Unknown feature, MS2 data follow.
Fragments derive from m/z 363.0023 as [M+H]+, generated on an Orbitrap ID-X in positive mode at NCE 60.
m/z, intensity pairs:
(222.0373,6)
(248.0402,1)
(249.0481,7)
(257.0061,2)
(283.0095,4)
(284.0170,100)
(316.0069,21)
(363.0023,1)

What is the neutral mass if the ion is [M+H]+? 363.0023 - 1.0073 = 361.9950 Da.
5 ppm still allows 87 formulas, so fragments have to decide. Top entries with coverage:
C16H11ClN2O2S2 -0.1 ppm, 100%
C10H10ClF3N2O5S -0.2 ppm, 100%
C15H11N2O3PS2 +0.4 ppm, 100%
Spectrum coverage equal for C16H11ClN2O2S2 and C15H11N2O3PS2. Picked C16H11ClN2O2S2, -0.1 ppm, RDBE 12.
Fragment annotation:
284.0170 C15H9ClN2S+, loss of CH3O2S
283.0095 C15H8ClN2S+, loss of CH4O2S
249.0481 C15H9N2S+, loss of CH3ClO2S
Solution: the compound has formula C16H11ClN2O2S2 and SMILES c1(S(C)(=O)=O)ccc2c(c1)sc1nc(-c3ccc(Cl)cc3)cn12.
